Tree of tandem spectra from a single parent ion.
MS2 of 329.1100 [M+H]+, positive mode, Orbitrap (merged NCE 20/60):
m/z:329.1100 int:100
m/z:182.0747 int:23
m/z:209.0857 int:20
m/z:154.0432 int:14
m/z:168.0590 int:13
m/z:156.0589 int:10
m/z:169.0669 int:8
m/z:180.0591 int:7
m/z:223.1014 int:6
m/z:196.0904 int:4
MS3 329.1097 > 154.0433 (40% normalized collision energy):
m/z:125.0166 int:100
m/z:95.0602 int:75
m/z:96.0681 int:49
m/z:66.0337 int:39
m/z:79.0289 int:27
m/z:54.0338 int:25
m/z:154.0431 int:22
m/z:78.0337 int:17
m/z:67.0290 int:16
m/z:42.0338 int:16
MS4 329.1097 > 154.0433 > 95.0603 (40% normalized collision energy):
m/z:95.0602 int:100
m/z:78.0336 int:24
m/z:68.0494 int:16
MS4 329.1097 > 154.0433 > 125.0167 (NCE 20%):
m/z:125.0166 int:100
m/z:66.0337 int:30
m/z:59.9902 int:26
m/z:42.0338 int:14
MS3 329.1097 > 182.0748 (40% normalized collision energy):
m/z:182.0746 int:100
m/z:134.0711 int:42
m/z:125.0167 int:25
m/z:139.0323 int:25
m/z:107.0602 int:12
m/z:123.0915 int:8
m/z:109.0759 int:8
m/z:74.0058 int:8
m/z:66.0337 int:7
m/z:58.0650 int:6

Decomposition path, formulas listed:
C13H21N4O2S2+ -(C7H13NO2S)-> C6H8N3S+ -(CHNS)-> C5H7N2+
C13H21N4O2S2+ -(C7H13NO2S)-> C6H8N3S+ -(CH3N)-> C5H5N2S+
C13H21N4O2S2+ -(C5H9NO2S)-> C8H12N3S+
Best-fit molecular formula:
C13H20N4O2S2
Canonical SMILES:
CSc1nc(C)cc(N2CCN(S(=O)(=O)C3CC3)CC2)n1
Exam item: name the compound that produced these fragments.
4-[4-(cyclopropanesulfonyl)piperazin-1-yl]-6-methyl-2-(methylsulfanyl)pyrimidine
